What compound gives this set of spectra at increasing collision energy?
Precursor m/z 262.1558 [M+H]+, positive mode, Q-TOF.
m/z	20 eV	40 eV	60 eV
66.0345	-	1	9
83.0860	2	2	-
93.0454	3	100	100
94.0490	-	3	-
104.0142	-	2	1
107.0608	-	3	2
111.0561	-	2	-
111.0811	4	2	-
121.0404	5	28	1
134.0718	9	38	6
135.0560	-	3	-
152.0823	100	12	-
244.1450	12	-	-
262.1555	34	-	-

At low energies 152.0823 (C7H10N3O+) dominates the spectrum; 93.0454 (C5H5N2+) does so at high energies.
fragments	244.1450 C14H18N3O+; 152.0823 C7H10N3O+; 134.0718 C7H8N3+; 121.0404 C6H5N2O+; 93.0454 C5H5N2+
formula	C14H19N3O2
smiles	O=C(Nc1cccc(C(=O)NC)n1)C1CC1CCC
